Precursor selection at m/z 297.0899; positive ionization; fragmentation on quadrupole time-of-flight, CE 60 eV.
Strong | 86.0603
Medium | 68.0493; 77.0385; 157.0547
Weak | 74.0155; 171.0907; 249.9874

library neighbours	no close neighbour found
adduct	[M+H-NH3]+
neutral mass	313.1096
candidate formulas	C13H19N3O4S (-1.5 ppm), C15H21Cl2N3 (-6.6 ppm), C9H18F2N5O3P (-7.5 ppm); 46 CHNOPSFCl formulas within 10 ppm
formula	C13H19N3O4S
smiles	NC(=O)CCCNC(=O)NCCS(=O)(=O)c1ccccc1
